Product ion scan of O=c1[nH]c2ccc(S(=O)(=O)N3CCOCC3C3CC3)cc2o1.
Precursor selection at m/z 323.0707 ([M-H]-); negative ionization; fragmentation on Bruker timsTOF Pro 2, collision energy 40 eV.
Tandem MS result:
133.0172   100% C7H3NO2-
149.0120   19%
196.9792   6%
323.0724   5% C14H15N2O5S-
Ion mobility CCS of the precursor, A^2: 171.4
